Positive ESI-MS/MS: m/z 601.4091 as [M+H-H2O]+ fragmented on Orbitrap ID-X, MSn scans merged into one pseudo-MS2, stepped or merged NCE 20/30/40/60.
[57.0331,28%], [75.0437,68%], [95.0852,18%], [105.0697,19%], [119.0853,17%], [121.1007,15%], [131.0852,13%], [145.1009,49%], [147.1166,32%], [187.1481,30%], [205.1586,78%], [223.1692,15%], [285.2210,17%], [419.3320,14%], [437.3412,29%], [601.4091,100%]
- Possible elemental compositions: C31H59ClN4O6 (+0.1 ppm), C30H59FN6O2S2 (-0.2 ppm), C36H57F2N2O2P (-0.3 ppm), C36H58O8 (-1.3 ppm); 105 CHNOPSFCl formulas within 5 ppm
- Provide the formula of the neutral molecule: C36H58O8
- Annotate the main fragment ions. 205.1586 C14H21O+; 145.1009 C11H13+; 75.0437 C3H7O2+
- Name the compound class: Lipids and lipid-like molecules > Prenol lipids
- NP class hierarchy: Terpenoids / Triterpenoids
- Annotated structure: C1(O)CC2(C)C3(C)CCC4C(C)(CO)C(OC5OC(C)C(O)C(O)C5O)CCC4(C)C3C=CC23OCC12CCC(C)(C)CC23
- Has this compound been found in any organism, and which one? Bupleurum chinense, Bupleurum marginatum
